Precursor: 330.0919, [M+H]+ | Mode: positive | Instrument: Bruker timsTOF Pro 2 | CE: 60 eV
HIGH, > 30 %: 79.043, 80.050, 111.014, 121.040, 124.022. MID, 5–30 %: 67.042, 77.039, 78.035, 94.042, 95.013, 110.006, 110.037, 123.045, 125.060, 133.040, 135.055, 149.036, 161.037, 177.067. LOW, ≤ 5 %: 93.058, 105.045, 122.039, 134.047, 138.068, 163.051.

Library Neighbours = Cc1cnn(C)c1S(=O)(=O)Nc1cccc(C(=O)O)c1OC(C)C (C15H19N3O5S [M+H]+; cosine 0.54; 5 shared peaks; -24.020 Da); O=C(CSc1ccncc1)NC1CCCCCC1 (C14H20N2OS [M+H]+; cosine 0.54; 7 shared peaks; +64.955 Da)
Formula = C16H15N3O3S
Fragments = 124.022 C6H6NS+, 111.014 C5H5NS+, 80.050 C5H6N+
Smiles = COc1ccc(-c2noc(CSc3ccncc3)n2)cc1OC
